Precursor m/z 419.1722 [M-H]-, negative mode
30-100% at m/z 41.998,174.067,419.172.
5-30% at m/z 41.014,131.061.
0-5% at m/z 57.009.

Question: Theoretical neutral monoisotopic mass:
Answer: 420.1798
Question: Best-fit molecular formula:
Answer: C23H24N4O4
Question: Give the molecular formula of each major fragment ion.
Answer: 174.067 C9H8N3O-; 131.061 C8H7N2-; 41.998 CNO-; 41.014 CHN2-
Question: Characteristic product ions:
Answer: 41.998 = cyanate
Question: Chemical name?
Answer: N-[(2H-1,3-BENZODIOXOL-5-YL)METHYL]-1-[3-(2-METHYLPHENYL)-1,2,4-OXADIAZOL-5-YL]PIPERIDINE-4-CARBOXAMIDE
Question: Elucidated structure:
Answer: Cc1ccccc1-c1noc(N2CCC(C(=O)NCc3ccc4c(c3)OCO4)CC2)n1
Question: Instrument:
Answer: Orbitrap ID-X, MSn scans merged into one pseudo-MS2
Question: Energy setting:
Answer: stepped or merged NCE 20/40/45/60
